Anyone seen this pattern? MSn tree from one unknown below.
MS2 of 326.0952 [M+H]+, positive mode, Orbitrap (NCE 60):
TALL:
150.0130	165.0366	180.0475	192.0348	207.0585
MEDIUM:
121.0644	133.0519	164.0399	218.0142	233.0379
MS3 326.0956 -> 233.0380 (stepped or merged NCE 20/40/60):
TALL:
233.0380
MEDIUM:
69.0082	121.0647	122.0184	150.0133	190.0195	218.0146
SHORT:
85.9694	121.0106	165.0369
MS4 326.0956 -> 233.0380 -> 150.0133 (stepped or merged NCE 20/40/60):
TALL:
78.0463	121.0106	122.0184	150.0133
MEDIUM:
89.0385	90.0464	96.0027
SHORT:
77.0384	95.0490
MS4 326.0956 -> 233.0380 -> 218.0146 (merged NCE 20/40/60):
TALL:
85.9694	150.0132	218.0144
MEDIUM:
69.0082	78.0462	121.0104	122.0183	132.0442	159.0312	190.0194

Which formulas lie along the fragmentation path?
C17H16N3O2S+ -(C6H7N)-> C11H9N2O2S+ -(CH3)-> C10H6N2O2S+
Molecular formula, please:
C17H15N3O2S
Which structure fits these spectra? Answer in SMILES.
COc1ccc(-c2csc(NC(=O)Nc3ccccc3)n2)cc1
State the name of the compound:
1-(4-(4-methoxyphenyl)thiazol-2-yl)-3-phenylurea
